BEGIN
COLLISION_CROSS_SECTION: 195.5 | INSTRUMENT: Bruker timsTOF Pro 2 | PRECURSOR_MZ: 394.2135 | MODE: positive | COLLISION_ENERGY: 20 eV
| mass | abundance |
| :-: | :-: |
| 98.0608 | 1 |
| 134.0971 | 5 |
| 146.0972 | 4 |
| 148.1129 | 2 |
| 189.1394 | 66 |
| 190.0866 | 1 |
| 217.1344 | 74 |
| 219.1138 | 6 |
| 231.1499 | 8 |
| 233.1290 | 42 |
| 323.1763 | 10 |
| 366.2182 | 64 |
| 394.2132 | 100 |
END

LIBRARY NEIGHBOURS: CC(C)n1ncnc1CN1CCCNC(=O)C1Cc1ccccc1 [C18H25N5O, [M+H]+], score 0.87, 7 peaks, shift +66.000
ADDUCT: [M+H]+
FORMULA: C23H27N3O3
PRECURSOR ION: C23H28N3O3+
FRAGMENTS: 366.2182 C22H28N3O2+; 217.1344 C13H17N2O+; 189.1394 C12H17N2+
NEUTRAL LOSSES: CO (carbon monoxide) to 366.2182
SMILES: O=C1NCCCN(CCC(=O)N2CCOc3ccccc32)C1Cc1ccccc1
